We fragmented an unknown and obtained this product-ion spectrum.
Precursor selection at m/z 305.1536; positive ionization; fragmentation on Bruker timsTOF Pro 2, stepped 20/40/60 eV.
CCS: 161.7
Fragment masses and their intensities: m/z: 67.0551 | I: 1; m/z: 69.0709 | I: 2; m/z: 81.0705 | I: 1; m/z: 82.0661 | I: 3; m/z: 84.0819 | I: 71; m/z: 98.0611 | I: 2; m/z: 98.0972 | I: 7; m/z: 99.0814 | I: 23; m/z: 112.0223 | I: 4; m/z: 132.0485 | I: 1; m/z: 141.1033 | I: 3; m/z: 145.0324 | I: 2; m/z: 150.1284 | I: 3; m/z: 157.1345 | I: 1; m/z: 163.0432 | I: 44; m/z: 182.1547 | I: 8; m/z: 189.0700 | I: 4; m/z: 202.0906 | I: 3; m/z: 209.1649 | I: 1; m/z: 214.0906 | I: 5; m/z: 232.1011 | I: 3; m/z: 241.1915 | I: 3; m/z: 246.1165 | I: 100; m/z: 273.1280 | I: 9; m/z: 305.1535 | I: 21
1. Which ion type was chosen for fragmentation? [M+H]+
2. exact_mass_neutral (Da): 304.1457
3. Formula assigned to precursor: C13H25N2O4S+
4. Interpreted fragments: 246.1165 C11H20NO3S+; 163.0432 C6H11O3S+; 84.0819 C5H10N+
5. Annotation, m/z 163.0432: C6H11O3S+
6. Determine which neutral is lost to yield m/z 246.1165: C2H5NO
7. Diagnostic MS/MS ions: 84.0819 = tetrahydropyridinium (piperidine type)
8. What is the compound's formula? C13H24N2O4S
9. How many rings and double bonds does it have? 3
10. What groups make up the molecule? amide; methoxy; sulfonamide; piperidine
11. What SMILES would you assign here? CNC(=O)C1CCCCN1S(=O)(=O)C1(CCOC)CC1
